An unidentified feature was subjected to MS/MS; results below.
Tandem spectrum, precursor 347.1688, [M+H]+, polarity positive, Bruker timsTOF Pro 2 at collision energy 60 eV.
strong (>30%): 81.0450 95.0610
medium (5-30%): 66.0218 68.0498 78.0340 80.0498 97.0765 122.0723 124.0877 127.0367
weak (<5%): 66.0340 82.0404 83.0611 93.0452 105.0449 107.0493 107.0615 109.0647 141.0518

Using [M+H]+, the arithmetic 347.1688 - 1.0073 gives 346.1615 Da for M.
The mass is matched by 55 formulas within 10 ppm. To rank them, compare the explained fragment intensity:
C13H18N10O2 +0.3 ppm, 100%
C18H20F2N4O +2.9 ppm, 100%
C12H22N6O6 +4.2 ppm, 100%
C18H20F2N4O or C13H18N10O2? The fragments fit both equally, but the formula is C18H20F2N4O (+2.9 ppm, RDBE 10).
Consistent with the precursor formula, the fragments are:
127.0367 C7H5F2+, loss of C11H16N4O
80.0498 C5H6N+, loss of C13H15F2N3O
78.0340 C5H4N+, loss of C13H17F2N3O
68.0498 C4H6N+, loss of C14H15F2N3O
Output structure c1(NC)nc(C)cc(C(=O)N2CCC(c3ccc(F)c(F)c3)CC2)n1, formula C18H20F2N4O.
